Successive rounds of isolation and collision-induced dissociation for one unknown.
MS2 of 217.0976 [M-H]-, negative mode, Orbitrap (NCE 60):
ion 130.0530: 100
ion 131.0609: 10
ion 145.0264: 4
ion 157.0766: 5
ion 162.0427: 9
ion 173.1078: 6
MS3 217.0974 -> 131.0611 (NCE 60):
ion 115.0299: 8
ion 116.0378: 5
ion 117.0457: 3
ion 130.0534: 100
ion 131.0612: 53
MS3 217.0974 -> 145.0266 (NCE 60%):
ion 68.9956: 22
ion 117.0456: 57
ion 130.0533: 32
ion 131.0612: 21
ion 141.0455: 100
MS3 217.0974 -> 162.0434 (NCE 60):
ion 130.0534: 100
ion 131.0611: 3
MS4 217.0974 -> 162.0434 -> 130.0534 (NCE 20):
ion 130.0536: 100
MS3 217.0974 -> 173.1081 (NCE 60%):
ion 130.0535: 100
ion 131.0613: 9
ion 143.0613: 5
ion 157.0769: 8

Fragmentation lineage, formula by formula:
C12H13N2O2- -(C4H6O2)-> C8H7N2-
C12H13N2O2- -(CO2)-> C11H13N2-
Composition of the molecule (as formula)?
C12H14N2O2
Chemical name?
3-(1H-1,3-benzodiazol-2-yl)-2,2-dimethylpropanoic acid
Molecular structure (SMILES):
CC(C)(Cc1nc2ccccc2[nH]1)C(=O)O
